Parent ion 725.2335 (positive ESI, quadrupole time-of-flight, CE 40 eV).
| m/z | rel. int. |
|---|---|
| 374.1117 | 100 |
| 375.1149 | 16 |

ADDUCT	[2M+Na]+
NEUTRAL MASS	351.1219
FORMULA	C19H17N3O4
FRAGMENTS	374.1117 C19H17N3NaO4+
